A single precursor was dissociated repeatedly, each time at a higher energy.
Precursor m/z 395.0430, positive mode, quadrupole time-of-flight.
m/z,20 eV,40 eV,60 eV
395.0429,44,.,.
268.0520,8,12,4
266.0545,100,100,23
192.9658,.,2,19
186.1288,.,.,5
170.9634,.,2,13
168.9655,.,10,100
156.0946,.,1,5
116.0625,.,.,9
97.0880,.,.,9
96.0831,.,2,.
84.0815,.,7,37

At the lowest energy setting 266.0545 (C13H17BrN+) is the base peak; at the highest, 168.9655 (C7H6Br+) is.
The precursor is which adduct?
[M+H]+
Annotate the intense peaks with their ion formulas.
266.0545 C13H17BrN+; 192.9658 C9H6Br+; 168.9655 C7H6Br+; 84.0815 C5H10N+
Elemental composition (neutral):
C17H19BrN2O2S
What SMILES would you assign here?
O=C(O)c1csc(CN2CCCCC2Cc2cccc(Br)c2)n1
Title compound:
2-({2-[(3-bromophenyl)methyl]piperidin-1-yl}methyl)-1,3-thiazole-4-carboxylic acid
